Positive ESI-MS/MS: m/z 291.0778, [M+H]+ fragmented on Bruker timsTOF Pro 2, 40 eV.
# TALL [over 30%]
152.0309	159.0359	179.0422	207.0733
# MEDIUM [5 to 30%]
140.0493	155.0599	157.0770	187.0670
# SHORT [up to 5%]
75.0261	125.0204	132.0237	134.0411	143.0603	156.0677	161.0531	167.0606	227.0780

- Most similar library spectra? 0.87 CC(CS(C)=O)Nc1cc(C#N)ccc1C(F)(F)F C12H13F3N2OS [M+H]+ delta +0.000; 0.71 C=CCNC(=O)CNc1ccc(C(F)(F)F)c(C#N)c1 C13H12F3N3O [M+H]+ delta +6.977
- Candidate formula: C12H13F3N2OS
- Output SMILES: CC(CNc1cc(C#N)ccc1C(F)(F)F)S(C)=O
